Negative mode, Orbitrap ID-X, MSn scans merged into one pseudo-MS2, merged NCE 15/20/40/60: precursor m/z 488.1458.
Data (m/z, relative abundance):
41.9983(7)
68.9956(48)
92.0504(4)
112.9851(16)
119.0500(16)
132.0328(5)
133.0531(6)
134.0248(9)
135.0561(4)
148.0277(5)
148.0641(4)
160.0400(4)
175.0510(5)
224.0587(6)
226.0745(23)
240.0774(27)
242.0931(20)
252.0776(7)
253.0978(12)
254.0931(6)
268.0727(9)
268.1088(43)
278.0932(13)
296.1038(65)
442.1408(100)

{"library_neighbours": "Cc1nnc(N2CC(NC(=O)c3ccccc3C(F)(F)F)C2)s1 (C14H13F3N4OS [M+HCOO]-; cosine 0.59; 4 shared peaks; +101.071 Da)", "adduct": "[M+HCOO]-", "candidate_formulas": "C25H21N3O5 (-1.2 ppm), C12H26ClN9O5S (+2.2 ppm), C19H35Cl2NO2S2 (-2.3 ppm), C18H21N9O3S (-2.7 ppm); 110 CHNOPSFCl formulas within 5 ppm", "formula": "C25H21N3O5", "neutral_losses": "CH2O2 (formic acid from the adduct) to 442.1408", "rdbe": "17", "smiles": "N1C(=O)C(C)Oc2ccc(NC(=O)c3cccc(NC(=O)C4Cc5ccccc5O4)c3)cc21"}
